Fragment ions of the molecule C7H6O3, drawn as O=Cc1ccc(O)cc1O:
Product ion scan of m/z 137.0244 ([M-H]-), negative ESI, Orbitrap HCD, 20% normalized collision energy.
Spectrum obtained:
{137.024, 100} <C7H5O3->, {135.009, 23}, {109.029, 8} <C6H5O2->, {93.034, 8} <C6H5O->, {91.019, 5} <C6H3O->
